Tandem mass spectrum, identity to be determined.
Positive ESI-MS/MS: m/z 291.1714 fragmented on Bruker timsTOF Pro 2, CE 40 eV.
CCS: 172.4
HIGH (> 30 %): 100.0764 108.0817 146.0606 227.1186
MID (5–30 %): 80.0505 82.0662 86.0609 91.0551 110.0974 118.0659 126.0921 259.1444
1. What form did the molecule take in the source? [M+H]+
2. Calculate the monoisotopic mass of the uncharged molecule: 290.1630
3. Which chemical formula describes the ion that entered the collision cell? C16H23N2O3+
4. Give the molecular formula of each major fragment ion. 259.1444 C15H19N2O2+, 227.1186 C14H15N2O+, 146.0606 C9H8NO+, 118.0659 C8H8N+, 108.0817 C7H10N+, 100.0764 C5H10NO+, 86.0609 C4H8NO+, 80.0505 C5H6N+
5. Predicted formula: C16H22N2O3
6. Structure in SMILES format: COCC1CC(OC)CN1CCOc1cccc(C#N)c1
